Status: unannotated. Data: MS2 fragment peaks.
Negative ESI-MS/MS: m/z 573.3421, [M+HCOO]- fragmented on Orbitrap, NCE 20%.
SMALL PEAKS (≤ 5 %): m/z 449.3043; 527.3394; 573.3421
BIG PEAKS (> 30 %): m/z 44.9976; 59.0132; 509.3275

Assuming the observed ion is [M+HCOO]-, M is 573.3421 - 44.9982 = 528.3439 Da.
66 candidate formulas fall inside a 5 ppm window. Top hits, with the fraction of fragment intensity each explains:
C31H43F3N4 -0.2 ppm, 56%
C26H49N4O5P -0.3 ppm, 56%
C32H48O6 -2.3 ppm, 56%
Fragment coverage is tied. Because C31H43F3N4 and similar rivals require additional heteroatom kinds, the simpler C32H48O6 is chosen (-2.3 ppm; RDBE 9).
Key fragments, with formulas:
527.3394 C32H47O6-, loss of formic acid from the adduct (CH2O2)
509.3275 C32H45O5-, loss of CH4O3
44.9976 CHO2-, loss of C32H48O6
Each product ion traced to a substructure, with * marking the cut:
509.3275 *C1CC2=C(C(C)CC(OC(C)=O)C3OC3(C)C)C(=O)CC2(C)C2(C)CCC3C(C)(C)C(=O)CCC3(C)C12
Spectrum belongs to Alisol C monoacetate (C32H48O6); structure given as C1(C)(C)C(=O)CCC2(C)C1CCC1(C)C2C(O)CC2=C(C(C)CC(OC(C)=O)C3OC3(C)C)C(=O)CC21C.
Which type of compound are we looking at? Lipids and lipid-like molecules > Prenol lipids
Most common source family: Alismataceae
